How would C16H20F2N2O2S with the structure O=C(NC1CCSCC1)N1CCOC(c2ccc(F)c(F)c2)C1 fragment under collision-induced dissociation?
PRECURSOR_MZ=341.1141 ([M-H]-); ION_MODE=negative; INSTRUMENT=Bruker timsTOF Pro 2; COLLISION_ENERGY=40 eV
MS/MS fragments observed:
113.0212 , 38 C6H3F2-
141.0142 , 21
148.0542 , 12
155.0289 , 37 C6H7N2OS-
155.0351 , 10
158.0617 , 100 C10H8NO-
168.0627 , 68 C9H8F2N-
198.0705 , 7
Collision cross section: 180.2
